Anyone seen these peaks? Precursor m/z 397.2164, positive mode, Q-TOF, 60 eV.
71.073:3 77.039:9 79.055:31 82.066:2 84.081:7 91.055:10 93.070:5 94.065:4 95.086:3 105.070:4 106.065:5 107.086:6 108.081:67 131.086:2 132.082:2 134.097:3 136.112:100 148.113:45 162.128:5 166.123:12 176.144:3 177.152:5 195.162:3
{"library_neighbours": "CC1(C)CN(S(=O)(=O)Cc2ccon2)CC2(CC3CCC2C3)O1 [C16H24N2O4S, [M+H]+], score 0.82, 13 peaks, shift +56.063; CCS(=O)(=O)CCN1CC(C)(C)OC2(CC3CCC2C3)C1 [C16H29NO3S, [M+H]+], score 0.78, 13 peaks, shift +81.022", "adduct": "[M+H]+", "neutral_mass": "396.2083", "formula": "C20H32N2O4S", "fragments": "148.113 C10H14N+; 136.112 C9H14N+; 108.081 C7H10N+", "smiles": "O=S(=O)(Cc1cc(C(C)(C)C)on1)N1CC(C)(C)OC2(CC3CCC2C3)C1"}
